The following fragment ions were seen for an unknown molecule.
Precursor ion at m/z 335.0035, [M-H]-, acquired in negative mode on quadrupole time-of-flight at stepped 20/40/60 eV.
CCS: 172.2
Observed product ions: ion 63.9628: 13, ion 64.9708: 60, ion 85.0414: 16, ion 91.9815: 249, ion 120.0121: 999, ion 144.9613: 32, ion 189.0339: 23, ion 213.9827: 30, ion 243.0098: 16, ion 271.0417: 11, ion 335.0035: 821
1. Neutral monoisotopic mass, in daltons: 336.0102
2. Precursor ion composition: C12H13Cl2N2O3S-
3. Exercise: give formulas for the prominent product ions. 213.9827 C9H6Cl2NO-, 144.9613 C6H3Cl2-, 120.0121 C3H6NO2S-, 91.9815 CH2NO2S-, 64.9708 HO2S-
4. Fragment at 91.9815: CH2NO2S-
5. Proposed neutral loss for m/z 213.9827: C3H7NO2S
6. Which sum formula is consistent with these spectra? C12H14Cl2N2O3S
7. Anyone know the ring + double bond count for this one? 6
8. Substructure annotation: amide, sulfonamide, benzene ring, aryl chloride
9. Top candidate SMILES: O=C(NCCN1CCCS1(=O)=O)c1cc(Cl)cc(Cl)c1
